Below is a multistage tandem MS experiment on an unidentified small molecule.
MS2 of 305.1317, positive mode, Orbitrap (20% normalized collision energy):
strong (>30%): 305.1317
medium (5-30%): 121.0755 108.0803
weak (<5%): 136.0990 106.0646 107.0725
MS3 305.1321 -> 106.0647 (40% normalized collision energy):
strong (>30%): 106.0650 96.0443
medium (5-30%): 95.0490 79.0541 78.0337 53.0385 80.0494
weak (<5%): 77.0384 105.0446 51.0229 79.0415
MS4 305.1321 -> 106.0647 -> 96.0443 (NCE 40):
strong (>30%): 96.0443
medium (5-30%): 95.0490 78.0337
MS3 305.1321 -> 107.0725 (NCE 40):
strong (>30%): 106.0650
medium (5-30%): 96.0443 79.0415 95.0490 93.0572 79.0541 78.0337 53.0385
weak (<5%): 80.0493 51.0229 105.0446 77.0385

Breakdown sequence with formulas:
C16H21N2O2S+ -(C9H13NO2S)-> C7H8N+
C16H21N2O2S+ -(C9H12NO2S)-> C7H9N+
1. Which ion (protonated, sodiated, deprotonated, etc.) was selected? [M+H]+
2. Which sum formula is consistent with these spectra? C16H20N2O2S
3. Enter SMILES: Cc1ccc(C)c(S(=O)(=O)N(C)C(C)c2cccnc2)c1
